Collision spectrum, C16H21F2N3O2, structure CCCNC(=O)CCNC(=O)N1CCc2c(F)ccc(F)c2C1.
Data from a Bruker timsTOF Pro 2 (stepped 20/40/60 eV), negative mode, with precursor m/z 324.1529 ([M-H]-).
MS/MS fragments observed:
m/z,I
324.1509,0.19
164.0310,0.03
155.0824,1.00
148.0567,0.03
141.0527,0.03
113.0217,0.09
100.0780,0.23
